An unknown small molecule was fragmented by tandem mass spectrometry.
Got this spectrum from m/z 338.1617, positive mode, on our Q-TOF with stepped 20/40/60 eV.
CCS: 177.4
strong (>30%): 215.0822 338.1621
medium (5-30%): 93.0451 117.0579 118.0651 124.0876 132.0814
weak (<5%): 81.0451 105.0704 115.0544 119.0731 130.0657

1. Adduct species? [M+H]+
2. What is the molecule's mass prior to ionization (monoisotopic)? 337.1539
3. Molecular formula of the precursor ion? C18H20N5O2+
4. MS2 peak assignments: 215.0822 C12H11N2O2+, 124.0876 C6H10N3+, 93.0451 C5H5N2+, 81.0451 C4H5N2+
5. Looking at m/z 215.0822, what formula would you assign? C12H11N2O2+
6. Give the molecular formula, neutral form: C18H19N5O2
7. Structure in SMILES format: c1cccc(-n2cc(O)c(C(=O)N(C)Cc3cnccn3)n2)c1CC
